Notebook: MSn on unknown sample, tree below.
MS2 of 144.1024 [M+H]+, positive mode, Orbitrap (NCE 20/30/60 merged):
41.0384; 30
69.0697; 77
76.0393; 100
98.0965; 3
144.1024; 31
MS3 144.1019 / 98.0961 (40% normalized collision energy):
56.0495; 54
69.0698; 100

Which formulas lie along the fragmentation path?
C7H14NO2+, minus CH2O2 gives C6H12N+
- Molecular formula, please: C7H13NO2
- Compound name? 2-(cyclopentylamino)acetic acid
- Which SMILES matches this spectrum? O=C(O)CNC1CCCC1
